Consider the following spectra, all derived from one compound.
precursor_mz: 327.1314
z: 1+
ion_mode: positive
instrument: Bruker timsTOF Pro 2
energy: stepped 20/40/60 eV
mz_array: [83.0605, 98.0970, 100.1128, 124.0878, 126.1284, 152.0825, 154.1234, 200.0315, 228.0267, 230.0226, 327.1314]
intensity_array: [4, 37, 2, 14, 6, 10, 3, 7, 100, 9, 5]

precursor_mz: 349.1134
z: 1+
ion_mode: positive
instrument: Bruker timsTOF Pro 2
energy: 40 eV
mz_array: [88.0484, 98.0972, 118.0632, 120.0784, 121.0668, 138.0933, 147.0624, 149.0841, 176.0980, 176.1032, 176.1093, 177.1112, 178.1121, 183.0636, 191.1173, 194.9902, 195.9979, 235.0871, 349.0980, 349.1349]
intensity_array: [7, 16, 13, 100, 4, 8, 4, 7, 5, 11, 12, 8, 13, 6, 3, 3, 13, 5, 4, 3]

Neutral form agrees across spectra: 326.1241 from 327.1314 as [M+H]+; 326.1242 from 349.1134 as [M+Na]+.
{"formula": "C14H22N4OS2", "fragments": "from the [M+Na]+ precursor, 195.9979 C5H7N3NaS2+; 176.1032 C9H15NNaO+; 120.0784 C6H11NNa+; 118.0632 C6H9NNa+; 98.0972 C6H12N+", "name": "1-(azepan-1-yl)-2-{[5-(cyclopropylamino)-1,3,4-thiadiazol-2-yl]sulfanyl}propan-1-one", "smiles": "CC(Sc1nnc(NC2CC2)s1)C(=O)N1CCCCCC1"}
